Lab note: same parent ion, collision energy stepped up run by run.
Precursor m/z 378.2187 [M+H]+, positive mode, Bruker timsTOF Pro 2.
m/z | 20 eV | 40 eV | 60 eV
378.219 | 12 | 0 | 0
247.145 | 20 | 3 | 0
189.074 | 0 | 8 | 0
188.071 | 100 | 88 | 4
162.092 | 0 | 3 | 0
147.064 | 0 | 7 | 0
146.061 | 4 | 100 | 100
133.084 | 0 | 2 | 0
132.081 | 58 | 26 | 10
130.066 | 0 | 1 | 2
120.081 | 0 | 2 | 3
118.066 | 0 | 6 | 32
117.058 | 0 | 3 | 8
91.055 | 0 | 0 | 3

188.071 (C11H10NO2+) dominates at low energy and 146.061 (C9H8NO+) at high energy.
1. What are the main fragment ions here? 247.145 C14H19N2O2+, 188.071 C11H10NO2+, 146.061 C9H8NO+, 132.081 C9H10N+, 118.066 C8H8N+
2. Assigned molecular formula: C23H27N3O2
3. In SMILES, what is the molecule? CC(=O)N1CCc2cc(C(=O)N(C(C)C)C3CCCc4cccnc43)ccc21
4. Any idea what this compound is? 1-acetyl-N-(propan-2-yl)-N-(5,6,7,8-tetrahydroquinolin-8-yl)-2,3-dihydro-1H-indole-5-carboxamide
